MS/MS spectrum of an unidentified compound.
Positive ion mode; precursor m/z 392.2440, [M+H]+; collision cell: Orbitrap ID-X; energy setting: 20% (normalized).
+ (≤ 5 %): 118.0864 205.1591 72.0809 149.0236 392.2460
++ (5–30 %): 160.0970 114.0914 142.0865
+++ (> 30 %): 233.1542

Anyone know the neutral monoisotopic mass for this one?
391.2359
Looking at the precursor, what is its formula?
C22H34NO5+
Major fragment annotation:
233.1542 C15H21O2+, 160.0970 C7H14NO3+, 142.0865 C7H12NO2+, 118.0864 C5H12NO2+, 114.0914 C6H12NO+
Can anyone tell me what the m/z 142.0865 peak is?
C7H12NO2+
The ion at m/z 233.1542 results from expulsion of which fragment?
C7H13NO3
What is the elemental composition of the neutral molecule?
C22H33NO5
Hydrogen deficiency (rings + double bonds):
7
Identify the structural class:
Organoheterocyclic compounds / Naphthofurans
Classify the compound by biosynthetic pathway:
Terpenoids / Sesquiterpenoids / Drimane sesquiterpenoids
functional_groups:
ester, lactone, amide
What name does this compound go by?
Purpuride
Predicted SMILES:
CC12C3=C(CCC1C(C)(C)CCC2OC(=O)C(NC(C)=O)C(C)C)C(=O)OC3
